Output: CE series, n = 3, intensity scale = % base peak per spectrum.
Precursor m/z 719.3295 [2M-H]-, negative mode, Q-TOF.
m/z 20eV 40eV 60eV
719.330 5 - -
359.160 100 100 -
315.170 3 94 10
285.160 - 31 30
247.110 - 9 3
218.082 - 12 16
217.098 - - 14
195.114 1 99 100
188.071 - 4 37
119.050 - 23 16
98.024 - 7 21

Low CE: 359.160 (C19H23N2O5-) most intense. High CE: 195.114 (C10H15N2O2-) most intense.
Fragment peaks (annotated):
359.160 C19H23N2O5-, 315.170 C18H23N2O3-, 285.160 C17H21N2O2-, 218.082 C12H12NO3-, 217.098 C12H13N2O2-, 195.114 C10H15N2O2-, 188.071 C11H10NO2-, 119.050 C8H7O-
Deduce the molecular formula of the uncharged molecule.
C19H24N2O5
Tentative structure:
COc1ccc(CNC(=O)C2CC(=O)N(C3CCCC3)C2)cc1C(=O)O
